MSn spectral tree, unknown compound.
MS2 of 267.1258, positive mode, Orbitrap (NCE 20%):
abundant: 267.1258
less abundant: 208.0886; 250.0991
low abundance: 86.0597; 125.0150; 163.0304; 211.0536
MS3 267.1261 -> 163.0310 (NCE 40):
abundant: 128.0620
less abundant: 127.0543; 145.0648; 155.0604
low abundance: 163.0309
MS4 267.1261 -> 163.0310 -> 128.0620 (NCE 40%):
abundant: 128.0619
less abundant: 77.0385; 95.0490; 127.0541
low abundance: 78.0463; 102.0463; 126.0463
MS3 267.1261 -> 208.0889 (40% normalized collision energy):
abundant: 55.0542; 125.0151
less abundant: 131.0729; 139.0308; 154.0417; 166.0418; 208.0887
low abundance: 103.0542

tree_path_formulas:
C14H20ClN2O+ -(C4H12N2O)-> C10H8Cl+ -(Cl)-> C10H8+
C14H20ClN2O+ -(C2H5NO)-> C12H15ClN+
1. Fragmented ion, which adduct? [M+H]+
2. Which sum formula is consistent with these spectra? C14H19ClN2O
3. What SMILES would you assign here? CC(=O)NC1CCNC(Cc2ccc(Cl)cc2)C1
